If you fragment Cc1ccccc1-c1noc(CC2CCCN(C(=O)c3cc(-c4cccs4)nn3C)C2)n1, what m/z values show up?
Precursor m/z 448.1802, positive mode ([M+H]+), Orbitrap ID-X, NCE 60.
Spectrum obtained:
strong (>30%): 191.027 [C9H7N2OS+] 122.006 163.032 [C8H7N2S+]
weak (<5%): 116.049 133.076 [C8H9N2+]
